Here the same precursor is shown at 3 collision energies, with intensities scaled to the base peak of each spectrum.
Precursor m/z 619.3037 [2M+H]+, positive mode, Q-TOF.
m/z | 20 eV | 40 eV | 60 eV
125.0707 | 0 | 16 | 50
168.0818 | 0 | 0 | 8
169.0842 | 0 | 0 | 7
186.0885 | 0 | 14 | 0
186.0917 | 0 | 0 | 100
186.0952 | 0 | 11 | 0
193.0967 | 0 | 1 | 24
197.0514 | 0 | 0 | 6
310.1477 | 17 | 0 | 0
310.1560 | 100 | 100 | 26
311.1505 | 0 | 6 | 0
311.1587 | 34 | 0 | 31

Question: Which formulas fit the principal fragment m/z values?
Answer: 310.1560 C18H20N3O2+, 125.0707 C6H9N2O+
Question: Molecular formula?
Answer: C18H19N3O2
Question: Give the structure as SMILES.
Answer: c1cc(NC(=O)CCCc2c[nH]c3ccccc23)cn(C)c1=O
